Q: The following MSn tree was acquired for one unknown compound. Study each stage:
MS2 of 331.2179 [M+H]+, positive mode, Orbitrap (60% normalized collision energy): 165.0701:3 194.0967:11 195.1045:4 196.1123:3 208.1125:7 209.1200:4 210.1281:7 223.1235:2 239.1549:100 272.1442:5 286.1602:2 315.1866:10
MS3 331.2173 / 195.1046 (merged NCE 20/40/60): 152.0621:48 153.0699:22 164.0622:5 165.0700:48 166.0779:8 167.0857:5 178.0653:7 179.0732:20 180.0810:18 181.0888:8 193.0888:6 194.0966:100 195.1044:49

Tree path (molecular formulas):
C23H27N2+, minus C9H14N gives C14H13N+
{"formula": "C23H26N2", "class": "Benzenoids > Triphenyl compounds", "name": "Leucomalachite green", "smiles": "CN(C)c1ccc(C(c2ccccc2)c2ccc(N(C)C)cc2)cc1"}
